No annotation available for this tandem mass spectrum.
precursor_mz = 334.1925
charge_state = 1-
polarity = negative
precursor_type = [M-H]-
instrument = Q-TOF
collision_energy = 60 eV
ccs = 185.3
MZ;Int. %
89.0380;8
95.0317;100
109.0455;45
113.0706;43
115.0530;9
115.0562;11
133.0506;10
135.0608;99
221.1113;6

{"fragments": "135.0608 C9H8F-, 113.0706 C5H9N2O-, 109.0455 C7H6F-, 95.0317 C6H4F-, 89.0380 C7H5-", "formula": "C18H26FN3O2", "rdbe": "7", "smiles": "CC(C)NC(=O)N1CCCC1C(=O)NCCCc1cccc(F)c1"}
